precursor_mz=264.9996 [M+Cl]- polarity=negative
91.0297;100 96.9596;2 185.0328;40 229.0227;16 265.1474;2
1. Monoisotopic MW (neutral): 230.0303
2. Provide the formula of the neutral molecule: C9H5F3N2O2
3. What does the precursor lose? ClH (hydrogen chloride) to 229.0227
4. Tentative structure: O=C(O)c1cccn2cc(C(F)(F)F)nc12
5. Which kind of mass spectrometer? Orbitrap ID-X
6. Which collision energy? stepped or merged NCE 15/20/60
